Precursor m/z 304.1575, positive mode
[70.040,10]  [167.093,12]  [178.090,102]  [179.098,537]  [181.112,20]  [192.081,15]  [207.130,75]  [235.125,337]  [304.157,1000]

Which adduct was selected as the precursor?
[M+H]+
Which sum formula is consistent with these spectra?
C15H18FN5O
Annotation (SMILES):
C1CN(c2ccc(F)cc2)CCN1C(=O)C(C)n1cncn1
MS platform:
Bruker timsTOF Pro 2
Energy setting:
20 eV
Collision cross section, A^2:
177.3
